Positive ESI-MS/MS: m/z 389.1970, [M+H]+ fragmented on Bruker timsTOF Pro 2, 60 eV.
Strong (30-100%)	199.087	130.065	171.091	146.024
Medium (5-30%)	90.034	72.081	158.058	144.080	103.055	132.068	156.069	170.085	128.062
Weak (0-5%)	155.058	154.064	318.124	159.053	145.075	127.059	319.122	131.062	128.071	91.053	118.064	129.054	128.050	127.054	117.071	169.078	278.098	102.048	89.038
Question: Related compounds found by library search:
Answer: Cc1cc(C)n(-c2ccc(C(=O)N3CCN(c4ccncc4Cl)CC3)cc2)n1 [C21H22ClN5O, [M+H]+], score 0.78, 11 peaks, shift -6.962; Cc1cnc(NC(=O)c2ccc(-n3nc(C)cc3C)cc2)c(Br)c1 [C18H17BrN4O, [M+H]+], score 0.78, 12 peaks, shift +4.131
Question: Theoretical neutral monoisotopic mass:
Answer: 388.1899
Question: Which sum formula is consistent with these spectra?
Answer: C23H24N4O2
Question: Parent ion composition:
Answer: C23H25N4O2+
Question: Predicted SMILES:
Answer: Cc1cc(C)n(-c2ccc(C(=O)Nc3ccccc3C(=O)N3CCCC3)cc2)n1
